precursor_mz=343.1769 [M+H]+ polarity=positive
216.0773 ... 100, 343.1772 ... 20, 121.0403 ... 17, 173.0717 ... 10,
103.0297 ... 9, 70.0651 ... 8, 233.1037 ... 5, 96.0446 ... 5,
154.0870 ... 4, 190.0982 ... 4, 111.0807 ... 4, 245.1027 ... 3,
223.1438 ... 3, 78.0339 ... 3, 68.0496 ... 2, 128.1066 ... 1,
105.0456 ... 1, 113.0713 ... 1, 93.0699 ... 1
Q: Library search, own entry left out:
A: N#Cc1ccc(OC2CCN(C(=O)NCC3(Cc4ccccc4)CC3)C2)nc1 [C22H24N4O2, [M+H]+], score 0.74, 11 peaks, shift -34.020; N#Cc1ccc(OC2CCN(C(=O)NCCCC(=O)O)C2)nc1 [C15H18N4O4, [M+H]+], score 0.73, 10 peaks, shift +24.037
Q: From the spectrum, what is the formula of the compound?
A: C18H22N4O3
Q: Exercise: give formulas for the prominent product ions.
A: 216.0773 C11H10N3O2+, 173.0717 C10H9N2O+, 121.0403 C6H5N2O+, 103.0297 C6H3N2+, 70.0651 C4H8N+
Q: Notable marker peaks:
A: 70.0651 = pyrrolinium (proline/pyrrolidine immonium)
Q: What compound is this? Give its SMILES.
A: N#Cc1ccc(OC2CCN(C(=O)NC3CC34CCOCC4)C2)nc1
Q: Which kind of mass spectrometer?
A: Bruker timsTOF Pro 2
Q: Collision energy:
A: 20/40/60 eV combined
Q: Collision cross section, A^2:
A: 191.3
